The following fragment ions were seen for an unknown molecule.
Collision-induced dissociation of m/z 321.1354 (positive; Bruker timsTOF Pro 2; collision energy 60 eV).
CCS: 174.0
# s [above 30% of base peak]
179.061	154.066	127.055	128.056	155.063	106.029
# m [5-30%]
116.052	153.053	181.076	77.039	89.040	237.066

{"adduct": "[M+H]+", "fragments": "237.066 C14H9N2O2+; 181.076 C12H9N2+; 179.061 C12H7N2+; 155.063 C10H7N2+; 77.039 C6H5+", "formula": "C18H16N4O2", "smiles": "N#CCCCNC(=O)c1cc(-c2ccco2)nn1-c1ccccc1"}
